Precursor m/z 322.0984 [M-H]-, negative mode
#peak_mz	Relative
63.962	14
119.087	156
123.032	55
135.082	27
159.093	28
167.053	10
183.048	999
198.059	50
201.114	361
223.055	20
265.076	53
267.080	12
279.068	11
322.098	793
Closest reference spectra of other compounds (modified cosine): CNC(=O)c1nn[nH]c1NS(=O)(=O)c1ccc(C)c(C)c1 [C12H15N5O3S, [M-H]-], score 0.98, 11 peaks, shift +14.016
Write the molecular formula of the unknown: C13H17N5O3S
Main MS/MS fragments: 183.048 C9H11O2S-; 123.032 C4H3N4O-; 119.087 C9H11-
Any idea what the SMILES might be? CCCc1ccc(S(=O)(=O)Nc2[nH]nnc2C(=O)NC)cc1
Instrument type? Bruker timsTOF Pro 2
Collision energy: stepped 20/40/60 eV
Collision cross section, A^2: 176.9
